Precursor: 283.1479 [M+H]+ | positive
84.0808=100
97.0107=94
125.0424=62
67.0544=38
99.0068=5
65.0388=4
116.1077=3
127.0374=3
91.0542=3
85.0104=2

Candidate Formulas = C14H22N2O2S (+1.5 ppm), C13H24ClFO3 (+2.9 ppm), C7H19FN8OS (+7.0 ppm); 22 CHNOPSFCl formulas within 10 ppm
Formula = C14H22N2O2S
Smiles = N(CC(C)c1ccsc1)C(=O)NCC1(OC)CCC1
Instrument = Bruker timsTOF Pro 2
Collision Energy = 40 eV
Ccs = 162.7
